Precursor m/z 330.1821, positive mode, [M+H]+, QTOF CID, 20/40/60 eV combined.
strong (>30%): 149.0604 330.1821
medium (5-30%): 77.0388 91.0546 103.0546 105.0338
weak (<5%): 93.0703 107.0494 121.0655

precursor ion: C18H24N3O3+
diagnostic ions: 91.0546 = benzyl/tropylium, 77.0388 = phenyl
formula: C18H23N3O3
rdbe: 9
smiles: Cc1nnc(CC2CCC(NCc3cccc4c3OCCO4)C2)o1
